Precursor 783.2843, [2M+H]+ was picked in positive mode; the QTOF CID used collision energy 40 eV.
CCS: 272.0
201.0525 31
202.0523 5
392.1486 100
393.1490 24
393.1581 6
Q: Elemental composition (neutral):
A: C21H20F3NO3
Q: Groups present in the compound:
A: carboxylic acid; amide; benzene ring; pyrrolidine; trifluoromethyl
Q: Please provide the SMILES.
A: O=C(O)C1CN(C(=O)c2ccccc2CCC(F)(F)F)CC1c1ccccc1
